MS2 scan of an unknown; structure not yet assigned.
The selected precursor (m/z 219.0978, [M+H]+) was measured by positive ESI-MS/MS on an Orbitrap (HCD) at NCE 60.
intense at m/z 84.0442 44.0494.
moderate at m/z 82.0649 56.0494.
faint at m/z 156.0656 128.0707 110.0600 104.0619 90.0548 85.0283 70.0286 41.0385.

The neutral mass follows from [M+H]+ as 219.0978 - 1.0073 = 218.0905 Da.
5 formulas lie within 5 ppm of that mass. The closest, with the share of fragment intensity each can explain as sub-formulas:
C8H14N2O5 +1.2 ppm, 99%
C9H18N2S2 -2.8 ppm, 41%
C9H10N6O -5.0 ppm, 96%
Flag: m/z 156.0656 has no C9H10N6O-derived formula; C8H14N2O5 gives C7H10NO3+.
Highest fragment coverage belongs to C8H14N2O5, which deviates by +1.2 ppm and has RDBE 3.
Interpretation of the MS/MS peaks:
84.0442 C4H6NO+, loss of C4H9NO4
82.0649 C5H8N+, loss of C3H7NO5
56.0494 C3H6N+, loss of C5H9NO5
44.0494 C2H6N+, loss of C6H9NO5
41.0385 C3H5+, loss of C5H10N2O5
Fragmentation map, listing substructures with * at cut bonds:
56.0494 *CCC(*)N
Output: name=Gamma-Glutamylalanine; formula=C8H14N2O5; smiles=CC(NC(=O)CCC(N)C(=O)O)C(=O)O
